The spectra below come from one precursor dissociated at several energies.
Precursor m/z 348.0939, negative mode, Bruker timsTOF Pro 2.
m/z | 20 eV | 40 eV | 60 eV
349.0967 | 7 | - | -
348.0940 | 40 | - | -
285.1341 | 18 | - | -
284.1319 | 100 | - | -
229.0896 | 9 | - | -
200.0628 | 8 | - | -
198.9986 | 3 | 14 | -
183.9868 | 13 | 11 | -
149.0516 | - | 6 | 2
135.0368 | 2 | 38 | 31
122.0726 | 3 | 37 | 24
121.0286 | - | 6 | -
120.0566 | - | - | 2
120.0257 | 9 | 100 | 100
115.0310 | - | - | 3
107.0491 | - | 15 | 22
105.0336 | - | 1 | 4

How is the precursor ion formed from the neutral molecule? [M-H]-. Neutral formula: C15H16FN5O2S. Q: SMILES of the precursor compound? CN1CCN(S(=O)(=O)c2ccc(F)cc2C#N)CC1c1ncc[nH]1.
